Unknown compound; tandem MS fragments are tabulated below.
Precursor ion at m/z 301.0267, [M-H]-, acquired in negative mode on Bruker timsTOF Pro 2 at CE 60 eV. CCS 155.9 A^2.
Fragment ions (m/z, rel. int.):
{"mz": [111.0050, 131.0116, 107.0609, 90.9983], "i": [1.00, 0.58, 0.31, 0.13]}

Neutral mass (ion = [M-H]-): 301.0267 + 1.0073 = 302.0340 Da.
Formula: C12H9F3N2O2S, +1.0 ppm, RDBE 8 (one of 72 candidates at 10 ppm).
So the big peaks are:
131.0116 C6H2F3-, loss of C6H6N2O2S
111.0050 C6HF2-, loss of C6H7FN2O2S
107.0609 C6H7N2-, loss of C6HF3O2S
90.9983 C6F-, loss of C6H8F2N2O2S
Candidate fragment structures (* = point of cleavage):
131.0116 *c1cc(F)c(F)c(F)c1
107.0609 *Nc1cnccc1C
Match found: C12H9F3N2O2S / Cc1ccncc1NS(=O)(=O)c1cc(F)c(F)c(F)c1
